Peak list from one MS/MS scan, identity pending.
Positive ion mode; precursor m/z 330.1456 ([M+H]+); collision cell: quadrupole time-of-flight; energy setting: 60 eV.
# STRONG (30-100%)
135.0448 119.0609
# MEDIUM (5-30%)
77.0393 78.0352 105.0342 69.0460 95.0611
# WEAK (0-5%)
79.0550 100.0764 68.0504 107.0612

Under [M+H]+, neutral M equals 330.1456 - 1.0073 = 329.1383 Da.
Taking C17H19N3O4 from the 47 candidates at 10 ppm (+2.3 ppm error, RDBE 10).
Subformula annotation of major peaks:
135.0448 C8H7O2+, loss of C9H13N3O2; methylenedioxybenzyl or methoxybenzoyl
119.0609 C7H7N2+, loss of C10H13NO4
105.0342 C7H5O+, loss of C10H15N3O3
78.0352 C5H4N+, loss of C12H16N2O4
77.0393 C6H5+, loss of C11H15N3O4; phenyl
Each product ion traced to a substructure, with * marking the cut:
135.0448 *Cc1ccc2c(c1)OCO2
ID: COC1CC(c2ncc[nH]2)N(C(=O)Cc2ccc3c(c2)OCO3)C1  FORMULA: C17H19N3O4
